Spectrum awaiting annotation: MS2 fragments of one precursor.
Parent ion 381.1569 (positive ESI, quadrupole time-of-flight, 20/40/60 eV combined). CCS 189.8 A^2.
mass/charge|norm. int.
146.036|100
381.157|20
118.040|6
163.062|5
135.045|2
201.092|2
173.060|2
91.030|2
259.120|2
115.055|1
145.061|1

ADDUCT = [M+H]+
FORMULA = C20H20N4O4
SMILES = O=C(NCC1(c2ccc3c(c2)OCO3)CCOCC1)c1cnn2cccnc12
NAME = N-{[4-(1,3-dioxaindan-5-yl)oxan-4-yl]methyl}pyrazolo[1,5-a]pyrimidine-3-carboxamide
